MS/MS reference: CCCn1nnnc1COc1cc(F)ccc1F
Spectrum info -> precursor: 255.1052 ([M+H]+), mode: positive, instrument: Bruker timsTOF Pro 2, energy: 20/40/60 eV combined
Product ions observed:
# big peaks [over 30%]
85.052 [C2H5N4+] 113.020 [C6H3F2+] 143.031 [C7H5F2O+] 170.042
# mid-size peaks [5 to 30%]
95.030 [C6H4F+] 115.036 [C6H5F2+] 213.059 [C8H7F2N4O+] 255.106 [C11H13F2N4O+]
Ion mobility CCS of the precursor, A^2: 154.1
